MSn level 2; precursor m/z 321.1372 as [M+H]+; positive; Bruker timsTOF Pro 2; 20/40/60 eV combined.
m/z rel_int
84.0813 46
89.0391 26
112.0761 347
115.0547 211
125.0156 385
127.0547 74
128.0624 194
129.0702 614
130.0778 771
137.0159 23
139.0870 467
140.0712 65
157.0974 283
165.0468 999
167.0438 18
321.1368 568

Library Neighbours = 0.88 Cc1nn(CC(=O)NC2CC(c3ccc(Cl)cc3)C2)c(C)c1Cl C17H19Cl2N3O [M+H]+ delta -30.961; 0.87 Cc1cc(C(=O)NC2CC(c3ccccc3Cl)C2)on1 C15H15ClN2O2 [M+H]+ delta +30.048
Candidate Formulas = C12H24ClF3N2S (-0.5 ppm), C17H21ClN2O2 (+2.4 ppm), C10H18ClFN8O (+7.2 ppm), C14H22ClF5 (-9.7 ppm); 48 CHNOPSFCl formulas within 10 ppm
Formula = C17H21ClN2O2
Fragments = 165.0468 C10H10Cl+; 139.0870 C7H11N2O+; 130.0778 C10H10+; 129.0702 C10H9+; 125.0156 C7H6Cl+
Diagnostic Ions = 125.0156 = chlorobenzyl
Groups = amide; lactam; benzene ring; aryl chloride
Smiles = O=C(NC1CC(c2cccc(Cl)c2)C1)C1(C)CCN(C)C1=O
Name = 1,3-dimethyl-2-oxo-N-[(1r,3r)-3-(3-chlorophenyl)cyclobutyl]pyrrolidine-3-carboxamide
